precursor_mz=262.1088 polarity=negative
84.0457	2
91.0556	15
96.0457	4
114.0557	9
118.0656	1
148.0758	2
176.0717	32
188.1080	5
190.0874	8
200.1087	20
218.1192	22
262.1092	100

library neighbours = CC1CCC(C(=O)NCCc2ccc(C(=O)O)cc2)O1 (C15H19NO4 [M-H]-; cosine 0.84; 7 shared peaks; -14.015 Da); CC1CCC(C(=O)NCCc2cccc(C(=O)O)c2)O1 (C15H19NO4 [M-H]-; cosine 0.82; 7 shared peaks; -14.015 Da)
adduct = [M-H]-
candidate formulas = C14H17NO4 (+1.2 ppm), C12H19F2NOS (+2.0 ppm), C7H14FN7O3 (+7.1 ppm); 14 CHNOPSFCl formulas within 10 ppm
formula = C14H17NO4
precursor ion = C14H16NO4-
fragments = 218.1192 C13H16NO2-, 200.1087 C13H14NO-, 176.0717 C10H10NO2-, 114.0557 C5H8NO2-, 91.0556 C7H7-
neutral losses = CO2 (carbon dioxide) to 218.1192
rdbe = 7
smiles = O=C(O)c1cccc(CCNC(=O)C2CCCO2)c1
instrument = Bruker timsTOF Pro 2
collision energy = 20/40/60 eV combined
